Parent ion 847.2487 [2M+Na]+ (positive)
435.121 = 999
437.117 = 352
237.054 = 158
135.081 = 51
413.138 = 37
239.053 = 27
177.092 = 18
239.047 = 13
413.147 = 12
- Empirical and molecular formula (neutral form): C21H21ClN4O3
- Main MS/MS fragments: 237.054 C10H10ClN4O+, 135.081 C9H11O+
- Predicted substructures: ester; amide; methoxy; benzene ring; aryl chloride
- Propose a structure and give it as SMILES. COC(=O)CC(NC(=O)c1nc(C)n(-c2ccc(Cl)cc2)n1)c1ccc(C)cc1
- Best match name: methyl 3-{[1-(4-chlorophenyl)-5-methyl-1H-1,2,4-triazol-3-yl]formamido}-3-(4-methylphenyl)propanoate
- MS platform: Bruker timsTOF Pro 2
- CE: stepped 20/40/60 eV
